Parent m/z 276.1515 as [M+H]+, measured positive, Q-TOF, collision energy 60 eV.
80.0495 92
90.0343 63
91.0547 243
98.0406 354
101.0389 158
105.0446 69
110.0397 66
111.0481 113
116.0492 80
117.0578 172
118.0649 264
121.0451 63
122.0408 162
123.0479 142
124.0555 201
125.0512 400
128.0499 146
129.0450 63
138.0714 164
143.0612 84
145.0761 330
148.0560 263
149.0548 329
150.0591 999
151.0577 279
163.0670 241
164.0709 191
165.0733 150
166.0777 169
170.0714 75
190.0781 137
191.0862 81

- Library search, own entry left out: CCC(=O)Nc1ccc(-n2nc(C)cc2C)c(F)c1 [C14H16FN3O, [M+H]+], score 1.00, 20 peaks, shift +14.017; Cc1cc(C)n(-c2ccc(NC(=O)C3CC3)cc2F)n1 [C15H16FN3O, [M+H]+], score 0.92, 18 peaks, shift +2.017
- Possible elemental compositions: C7H20ClF2N7 (+2.0 ppm), C13H23FNO2P (-3.0 ppm), C15H18FN3O (+3.0 ppm); 13 CHNOPSFCl formulas within 10 ppm
- From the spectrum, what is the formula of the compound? C15H18FN3O
- What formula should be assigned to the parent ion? C15H19FN3O+
- Peak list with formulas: 151.0577 C9H8FO+, 148.0560 C9H7FN+, 138.0714 C8H9FN+, 124.0555 C7H7FN+, 122.0408 C7H5FN+
- Anyone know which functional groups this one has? amide; benzene ring; pyrazole; aryl fluoride
- Canonical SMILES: CCCC(=O)Nc1ccc(-n2nc(C)cc2C)c(F)c1
